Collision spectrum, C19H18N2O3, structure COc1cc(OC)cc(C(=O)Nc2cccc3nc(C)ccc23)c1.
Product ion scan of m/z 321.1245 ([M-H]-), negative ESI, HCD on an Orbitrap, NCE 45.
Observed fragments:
over 30% at m/z 95.013 122.037 306.100 321.124.
5 to 30% at m/z 41.998 138.032 183.055 305.092.
